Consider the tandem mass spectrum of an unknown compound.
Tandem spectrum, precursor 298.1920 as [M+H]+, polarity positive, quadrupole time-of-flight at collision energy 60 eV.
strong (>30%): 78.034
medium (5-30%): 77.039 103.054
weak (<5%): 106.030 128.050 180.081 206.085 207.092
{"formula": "C18H23N3O", "name": "N-[2-(diethylamino)-2-phenylethyl]pyridine-2-carboxamide", "smiles": "CCN(CC)C(CNC(=O)c1ccccn1)c1ccccc1"}
